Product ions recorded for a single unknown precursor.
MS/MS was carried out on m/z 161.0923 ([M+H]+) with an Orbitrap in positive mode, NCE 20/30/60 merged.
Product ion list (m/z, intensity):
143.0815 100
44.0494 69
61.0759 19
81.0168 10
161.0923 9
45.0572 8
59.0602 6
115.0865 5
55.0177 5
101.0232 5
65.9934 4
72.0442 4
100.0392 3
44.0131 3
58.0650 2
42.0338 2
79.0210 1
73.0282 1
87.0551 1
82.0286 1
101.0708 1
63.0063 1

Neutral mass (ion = [M+H]+): 161.0923 - 1.0073 = 160.0850 Da.
The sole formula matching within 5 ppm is C6H12N2O3, at +1.4 ppm with RDBE 2.
Candidate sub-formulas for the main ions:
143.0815 C6H11N2O2+, loss of water (H2O)
115.0865 C5H11N2O+, loss of formic acid (or H2O + CO) (CH2O2)
101.0232 C4H5O3+, loss of C2H8N2
72.0442 C3H6NO+, loss of C3H7NO2
61.0759 C2H9N2+, loss of C4H4O3
59.0602 C2H7N2+, loss of C4H6O3
55.0177 C3H3O+, loss of C3H10N2O2
45.0572 C2H7N+, loss of C4H6NO3
44.0494 C2H6N+, loss of C4H7NO3
Class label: Fatty Acyls / Fatty acids and conjugates
On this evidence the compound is Daminozide (C6H12N2O3), SMILES CN(C)NC(=O)CCC(=O)O.
